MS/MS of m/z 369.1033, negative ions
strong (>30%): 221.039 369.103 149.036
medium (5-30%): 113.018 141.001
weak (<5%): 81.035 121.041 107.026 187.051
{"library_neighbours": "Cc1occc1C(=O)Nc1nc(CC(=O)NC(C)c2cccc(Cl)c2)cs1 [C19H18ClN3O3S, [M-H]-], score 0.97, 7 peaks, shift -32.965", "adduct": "[M-H]-", "candidate_formulas": "C13H22O12 (-1.5 ppm), C18H18N4O3S (+1.7 ppm), C14H17F2N6O2P (-3.5 ppm); 124 CHNOPSFCl formulas within 10 ppm", "formula": "C18H18N4O3S", "fragments": "113.018 C4H5N2S-", "smiles": "Cc1occc1C(=O)Nc1nc(CC(=O)NCCc2cccnc2)cs1", "instrument": "Bruker timsTOF Pro 2", "collision_energy": "20/40/60 eV combined", "ccs": "184.3"}
